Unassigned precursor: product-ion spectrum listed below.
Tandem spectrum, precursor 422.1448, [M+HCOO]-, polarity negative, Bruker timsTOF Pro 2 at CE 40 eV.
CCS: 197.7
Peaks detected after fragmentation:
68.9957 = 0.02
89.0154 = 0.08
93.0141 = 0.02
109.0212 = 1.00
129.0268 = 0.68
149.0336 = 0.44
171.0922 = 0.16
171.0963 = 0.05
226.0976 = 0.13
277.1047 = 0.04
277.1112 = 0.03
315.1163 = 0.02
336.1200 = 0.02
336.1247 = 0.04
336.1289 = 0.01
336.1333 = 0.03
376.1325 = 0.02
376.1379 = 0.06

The [M+HCOO]- assignment implies a neutral mass of 422.1448 - 44.9982 = 377.1466 Da.
My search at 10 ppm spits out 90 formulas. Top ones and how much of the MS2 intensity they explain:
C18H18F3N5O +0.7 ppm, 98%
C11H26F2N5O3PS +1.0 ppm, 99%
C15H19F4N5O2 -2.4 ppm, 100%
C16H23F3N3O2P -3.7 ppm, 99%
Coverage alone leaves C18H18F3N5O and C15H19F4N5O2 tied. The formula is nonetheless C18H18F3N5O (+0.7 ppm, RDBE 11).
Major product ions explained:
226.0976 C13H12N3O-, loss of C6H7F3N2O2
171.0922 C11H11N2-, loss of C8H8F3N3O3
149.0336 C5H4F3N2-, loss of C14H15N3O3
129.0268 C5H3F2N2-, loss of C14H16FN3O3
109.0212 C5H2FN2-, loss of C14H17F2N3O3
Annotation: CN(C)c1cc(CNC(=O)c2cnn(CC(F)(F)F)c2)c2ccccc2n1, C18H18F3N5O
